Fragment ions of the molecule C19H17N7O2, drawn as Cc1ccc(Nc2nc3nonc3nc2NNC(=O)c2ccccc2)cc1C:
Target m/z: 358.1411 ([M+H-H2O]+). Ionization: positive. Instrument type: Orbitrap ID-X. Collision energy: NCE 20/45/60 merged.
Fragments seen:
>30%: 358.141 [C19H16N7O+] | 5-30%: 313.119, 105.069 [C8H9+], 210.077 [C11H8N5+], 275.129, 104.049 [C7H6N+], 237.088 [C12H9N6+], 95.049, 144.055, 126.091, 103.041 [C7H5N+], 116.049
